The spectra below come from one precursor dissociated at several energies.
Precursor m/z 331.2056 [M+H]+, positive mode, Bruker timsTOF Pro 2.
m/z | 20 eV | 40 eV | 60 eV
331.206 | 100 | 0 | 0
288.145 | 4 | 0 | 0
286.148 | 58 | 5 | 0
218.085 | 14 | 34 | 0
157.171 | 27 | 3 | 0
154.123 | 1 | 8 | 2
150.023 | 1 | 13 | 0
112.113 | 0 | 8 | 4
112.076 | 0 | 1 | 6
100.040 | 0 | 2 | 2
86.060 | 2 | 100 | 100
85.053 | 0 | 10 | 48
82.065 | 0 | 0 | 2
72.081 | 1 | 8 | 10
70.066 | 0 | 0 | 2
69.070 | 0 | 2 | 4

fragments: 286.148 C14H24NO3S+; 218.085 C9H16NO3S+; 157.171 C9H21N2+; 72.081 C4H10N+
formula: C16H30N2O3S
smiles: CN(C)CCN(C(=O)CS(=O)(=O)C1CCCC1)C1CCCC1
